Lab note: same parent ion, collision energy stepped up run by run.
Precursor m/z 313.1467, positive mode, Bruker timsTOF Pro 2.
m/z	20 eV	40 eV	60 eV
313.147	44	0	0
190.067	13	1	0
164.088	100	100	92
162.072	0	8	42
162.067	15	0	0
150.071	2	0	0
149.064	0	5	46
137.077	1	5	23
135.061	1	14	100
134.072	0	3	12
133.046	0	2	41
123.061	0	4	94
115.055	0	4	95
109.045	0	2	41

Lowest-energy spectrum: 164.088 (C10H11FN+) on top. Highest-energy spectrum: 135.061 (C9H8F+) on top.
{"adduct": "[M+H]+", "formula": "C17H17FN4O", "name": "7-fluoro-2-{[3-(1-methyl-1H-pyrazol-4-yl)-1,2-oxazol-5-yl]methyl}-1,2,3,4-tetrahydroisoquinoline", "smiles": "Cn1cc(-c2cc(CN3CCc4ccc(F)cc4C3)on2)cn1"}
